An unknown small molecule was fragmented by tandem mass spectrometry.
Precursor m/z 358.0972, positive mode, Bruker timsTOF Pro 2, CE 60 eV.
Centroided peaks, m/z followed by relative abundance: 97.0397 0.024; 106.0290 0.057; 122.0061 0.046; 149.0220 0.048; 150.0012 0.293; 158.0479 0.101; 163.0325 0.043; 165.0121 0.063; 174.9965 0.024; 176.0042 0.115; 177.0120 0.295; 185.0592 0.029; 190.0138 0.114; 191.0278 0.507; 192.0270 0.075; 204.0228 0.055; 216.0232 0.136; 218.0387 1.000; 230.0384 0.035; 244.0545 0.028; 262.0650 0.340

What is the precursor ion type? [M+H]+. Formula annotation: C16H15N5O3S. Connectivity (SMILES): O=C(Nc1ccc2nc(N3CCOCC3)sc2c1)c1ccc(=O)[nH]n1. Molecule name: N-[2-(morpholin-4-yl)-1,3-benzothiazol-6-yl]-6-oxo-1,6-dihydropyridazine-3-carboxamide.
